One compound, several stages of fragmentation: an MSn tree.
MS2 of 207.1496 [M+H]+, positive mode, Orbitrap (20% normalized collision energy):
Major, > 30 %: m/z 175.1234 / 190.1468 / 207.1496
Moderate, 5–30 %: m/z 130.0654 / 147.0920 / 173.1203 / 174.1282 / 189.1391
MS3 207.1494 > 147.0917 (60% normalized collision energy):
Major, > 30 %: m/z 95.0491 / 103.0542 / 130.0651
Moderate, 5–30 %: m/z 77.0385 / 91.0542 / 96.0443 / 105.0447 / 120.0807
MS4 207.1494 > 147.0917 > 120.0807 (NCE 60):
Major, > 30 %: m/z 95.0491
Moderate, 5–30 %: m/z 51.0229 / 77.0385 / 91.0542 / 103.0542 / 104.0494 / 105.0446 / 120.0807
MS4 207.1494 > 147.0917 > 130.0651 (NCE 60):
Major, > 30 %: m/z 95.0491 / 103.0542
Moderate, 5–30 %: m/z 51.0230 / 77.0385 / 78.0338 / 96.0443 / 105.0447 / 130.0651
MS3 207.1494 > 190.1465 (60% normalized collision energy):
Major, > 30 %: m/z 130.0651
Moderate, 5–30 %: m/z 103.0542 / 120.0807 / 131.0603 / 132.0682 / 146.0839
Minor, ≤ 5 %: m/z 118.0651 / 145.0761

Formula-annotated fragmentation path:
C12H19N2O+ -(C3H8O)-> C9H11N2+ -(CHN)-> C8H10N+
C12H19N2O+ -(C3H8O)-> C9H11N2+ -(H3N)-> C9H8N+
C12H19N2O+ -(HO)-> C12H18N2+
Q: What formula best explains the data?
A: C12H18N2O
Q: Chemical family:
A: Benzene and substituted derivatives / Toluenes
Q: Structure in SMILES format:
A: CCCCc1ccc(N=CNO)c(C)c1
